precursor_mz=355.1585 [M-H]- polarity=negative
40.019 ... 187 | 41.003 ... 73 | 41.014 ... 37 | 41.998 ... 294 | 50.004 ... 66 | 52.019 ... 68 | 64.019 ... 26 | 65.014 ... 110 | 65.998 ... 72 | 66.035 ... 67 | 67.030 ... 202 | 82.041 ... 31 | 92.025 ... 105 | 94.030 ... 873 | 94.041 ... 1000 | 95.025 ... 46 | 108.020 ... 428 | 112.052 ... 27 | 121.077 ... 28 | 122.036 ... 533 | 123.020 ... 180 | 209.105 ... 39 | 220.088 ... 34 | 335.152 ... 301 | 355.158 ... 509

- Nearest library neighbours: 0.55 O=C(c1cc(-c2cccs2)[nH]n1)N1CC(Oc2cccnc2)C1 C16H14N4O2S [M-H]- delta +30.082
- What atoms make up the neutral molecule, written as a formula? C16H22F2N4O3
- Identify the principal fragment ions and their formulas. 122.036 C5H4N3O-, 94.041 C4H4N3-, 94.030 C5H4NO-
- Proposed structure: O=C(Nc1ccn(CC(=O)N2CCOCC2)n1)C1CCC(F)(F)CC1
- Which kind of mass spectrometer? Orbitrap ID-X, MSn scans merged into one pseudo-MS2
- CE: stepped or merged NCE 20/40/45/60
